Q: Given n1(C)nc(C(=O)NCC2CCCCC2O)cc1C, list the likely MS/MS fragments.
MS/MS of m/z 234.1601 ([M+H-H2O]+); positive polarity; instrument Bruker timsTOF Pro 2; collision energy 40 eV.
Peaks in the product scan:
- weak, 0-5%: 67.054
- medium, 5-30%: 95.086
- strong, 30-100%: 123.056
